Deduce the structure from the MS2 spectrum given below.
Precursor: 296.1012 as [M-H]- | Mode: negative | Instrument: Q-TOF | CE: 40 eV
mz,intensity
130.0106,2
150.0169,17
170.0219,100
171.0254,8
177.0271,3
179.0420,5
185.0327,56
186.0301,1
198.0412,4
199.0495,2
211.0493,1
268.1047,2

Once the [M-H]- adduct is accounted for, M = 296.1012 + 1.0073 = 297.1085 Da.
Formula: C14H14F3N3O, -1.4 ppm, RDBE 8 (one of 34 candidates at 10 ppm).
Product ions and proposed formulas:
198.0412 C9H5F3N2-, loss of C5H8NO
185.0327 C8H4F3N2-, loss of C6H9NO
179.0420 C9H5F2N2-, loss of C5H8FNO
170.0219 C8H3F3N-, loss of C6H10N2O
Compound: N#Cc1ccc(NC2CCCCNC2=O)cc1C(F)(F)F; Formula: C14H14F3N3O
